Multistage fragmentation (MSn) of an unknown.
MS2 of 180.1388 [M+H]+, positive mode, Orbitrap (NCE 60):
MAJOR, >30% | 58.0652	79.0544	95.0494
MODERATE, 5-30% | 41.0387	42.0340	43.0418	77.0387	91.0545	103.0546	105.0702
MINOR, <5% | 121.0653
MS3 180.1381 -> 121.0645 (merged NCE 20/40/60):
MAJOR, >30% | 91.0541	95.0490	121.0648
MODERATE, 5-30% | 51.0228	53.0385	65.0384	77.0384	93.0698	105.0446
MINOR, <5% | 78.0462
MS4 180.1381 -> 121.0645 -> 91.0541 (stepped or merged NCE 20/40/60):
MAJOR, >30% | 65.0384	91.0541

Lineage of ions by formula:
C11H18NO+ -(C3H9N)-> C8H9O+ -(CH2O)-> C7H7+
1. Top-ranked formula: C11H17NO
2. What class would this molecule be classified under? Phenol ethers
3. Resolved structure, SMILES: Cc1cccc(C)c1OCC(C)N
4. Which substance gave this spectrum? Mexiletine
